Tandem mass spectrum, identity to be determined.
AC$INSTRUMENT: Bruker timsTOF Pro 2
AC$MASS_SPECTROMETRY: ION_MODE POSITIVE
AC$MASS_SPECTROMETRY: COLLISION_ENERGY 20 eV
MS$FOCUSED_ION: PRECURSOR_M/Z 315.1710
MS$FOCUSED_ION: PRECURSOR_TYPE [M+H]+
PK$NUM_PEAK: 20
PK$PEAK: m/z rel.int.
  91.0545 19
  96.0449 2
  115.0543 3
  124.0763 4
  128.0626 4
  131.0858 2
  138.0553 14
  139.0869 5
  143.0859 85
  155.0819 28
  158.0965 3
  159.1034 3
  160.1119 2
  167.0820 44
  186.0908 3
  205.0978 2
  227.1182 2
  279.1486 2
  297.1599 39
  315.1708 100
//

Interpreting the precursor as [M+H]+ gives M = 315.1710 - 1.0073, i.e. 314.1637 Da.
Got 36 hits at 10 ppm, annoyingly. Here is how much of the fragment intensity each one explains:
C11H22N8OS 0.0 ppm, 66%
C18H22N2O3 +2.2 ppm, 97%
C12H23N6O2P +5.5 ppm, 99%
C11H19FN8O2 +7.1 ppm, 83%
Fragment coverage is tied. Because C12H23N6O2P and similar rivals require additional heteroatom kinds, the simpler C18H22N2O3 is chosen (+2.2 ppm; RDBE 9).
Going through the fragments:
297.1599 C18H21N2O2+, loss of water (H2O)
186.0908 C12H12NO+, loss of C6H11NO2
167.0820 C8H11N2O2+, loss of C10H12O
155.0819 C7H11N2O2+, loss of C11H12O
143.0859 C11H11+, loss of C7H12N2O3
139.0869 C7H11N2O+, loss of C11H12O2
138.0553 C7H8NO2+, loss of C11H15NO
128.0626 C10H8+, loss of C8H15N2O3
91.0545 C7H7+, loss of C11H16N2O3
Substructure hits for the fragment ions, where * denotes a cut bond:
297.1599 *CC1(c2ccccc2)CCN(C(=O)c2cc(C(C)C)on2)C1
186.0908 *CC1(c2ccccc2)CCN(C(*)=O)C1
155.0819 *N(*)C(=O)c1cc(C(C)C)on1
138.0553 *C(=O)c1cc(C(C)C)on1
Identified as CC(C)c1cc(C(=O)N2CCC(CO)(c3ccccc3)C2)no1 (molecular formula C18H22N2O3).
